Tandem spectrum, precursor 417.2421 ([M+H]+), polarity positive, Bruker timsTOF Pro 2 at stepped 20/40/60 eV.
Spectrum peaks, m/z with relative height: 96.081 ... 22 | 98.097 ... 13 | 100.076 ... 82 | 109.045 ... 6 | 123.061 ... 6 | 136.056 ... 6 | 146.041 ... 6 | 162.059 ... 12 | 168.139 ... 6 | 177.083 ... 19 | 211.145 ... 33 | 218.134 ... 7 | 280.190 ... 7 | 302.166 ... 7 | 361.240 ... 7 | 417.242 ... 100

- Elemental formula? C21H29FN6O2
- Predicted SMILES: Cc1nnnn1C(Cc1ccc(F)cc1)C(=O)N1CCC(CN2CCOCC2)CC1
